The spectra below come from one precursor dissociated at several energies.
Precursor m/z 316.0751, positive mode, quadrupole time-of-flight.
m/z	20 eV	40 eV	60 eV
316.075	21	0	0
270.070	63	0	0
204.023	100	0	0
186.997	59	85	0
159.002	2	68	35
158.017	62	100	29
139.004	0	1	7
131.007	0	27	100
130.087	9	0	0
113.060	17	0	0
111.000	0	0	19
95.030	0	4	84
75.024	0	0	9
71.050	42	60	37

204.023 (C8H8ClFNO2+) is most intense at low collision energy but is overtaken by 131.007 (C6H5ClF+) at high collision energy.
ADDUCT	[M+H]+
FORMULA	C14H15ClFNO4
NAME	2-(4-chloro-3-fluorophenyl)-2-[2-(oxolan-2-yl)acetamido]acetic acid
SMILES	c1(F)cc(C(NC(=O)CC2CCCO2)C(=O)O)ccc1Cl
